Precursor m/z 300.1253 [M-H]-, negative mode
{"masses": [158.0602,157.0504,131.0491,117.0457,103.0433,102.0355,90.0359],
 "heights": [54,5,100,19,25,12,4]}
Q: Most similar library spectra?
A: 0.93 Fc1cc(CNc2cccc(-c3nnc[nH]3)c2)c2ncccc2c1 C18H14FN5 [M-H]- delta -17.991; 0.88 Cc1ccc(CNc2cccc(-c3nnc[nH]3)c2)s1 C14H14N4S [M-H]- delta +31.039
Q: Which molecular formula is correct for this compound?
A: C18H15N5
Q: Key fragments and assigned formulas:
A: 158.0602 C8H6N4-, 103.0433 C7H5N-, 102.0355 C7H4N-, 90.0359 C6H4N-
Q: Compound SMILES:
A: c1cc(NCc2cccc3cccnc23)cc(-c2nnc[nH]2)c1
Q: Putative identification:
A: N-[(quinolin-8-yl)methyl]-3-(4H-1,2,4-triazol-3-yl)aniline
Q: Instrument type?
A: Bruker timsTOF Pro 2
Q: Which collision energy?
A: 60 eV
Q: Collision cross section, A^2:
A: 178.3
